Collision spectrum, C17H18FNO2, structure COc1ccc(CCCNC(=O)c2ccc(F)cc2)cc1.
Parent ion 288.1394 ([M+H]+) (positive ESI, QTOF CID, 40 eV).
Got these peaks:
123.025 100 C7H4FO+
121.065 25 C8H9O+
95.030 33 C6H4F+
91.055 3 C7H7+
75.023 3 C6H3+
Collision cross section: 160.0
